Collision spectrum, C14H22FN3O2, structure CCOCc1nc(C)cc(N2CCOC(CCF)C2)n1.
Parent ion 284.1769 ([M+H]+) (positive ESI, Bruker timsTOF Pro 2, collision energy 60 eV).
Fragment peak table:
strong (>30%): 80.050 81.049 106.053 107.061 121.076 135.081 148.087
medium (5-30%): 94.066
Ion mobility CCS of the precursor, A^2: 170.5
